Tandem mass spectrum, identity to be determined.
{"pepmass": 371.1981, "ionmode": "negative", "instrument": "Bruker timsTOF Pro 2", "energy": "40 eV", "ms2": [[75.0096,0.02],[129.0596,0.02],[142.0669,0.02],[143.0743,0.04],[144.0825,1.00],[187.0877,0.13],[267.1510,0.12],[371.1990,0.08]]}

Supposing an [M-H]- ion, M works out to 371.1981 + 1.0073 = 372.2054 Da.
Taking C21H28N2O4 from the 56 candidates at 10 ppm (+1.3 ppm error, RDBE 9).
Here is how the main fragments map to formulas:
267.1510 C17H19N2O-, loss of C4H8O3
187.0877 C11H11N2O-, loss of C10H16O3
144.0825 C10H10N-, loss of C11H17NO4
143.0743 C10H9N-, loss of C11H18NO4
Pieces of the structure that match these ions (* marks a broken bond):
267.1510 *C1CCC(NC(=O)c2cc3c(C)c(C)ccc3[nH]2)CC1
187.0877 *NC(=O)c1cc2c(C)c(C)ccc2[nH]1
144.0825 *c1cc2c(C)c(C)ccc2[nH]1
143.0743 *c1cc2c(C)c(C)ccc2[nH]1
These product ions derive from CCOC(=O)COC1CCC(NC(=O)c2cc3c(C)c(C)ccc3[nH]2)CC1, molecular formula C21H28N2O4.
